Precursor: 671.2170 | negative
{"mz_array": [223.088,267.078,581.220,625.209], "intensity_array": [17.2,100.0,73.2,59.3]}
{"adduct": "[M+HCOO]-", "formula": "C31H32F2N4O8", "smiles": "CC(=O)NCC1CN(c2ccc(OCC3(O)CCN(c4cc5c(cc4F)c(=O)c(C(=O)O)cn5C4CC4)CC3)c(F)c2)C(=O)O1", "instrument": "Orbitrap ID-X", "collision_energy": "NCE 15"}
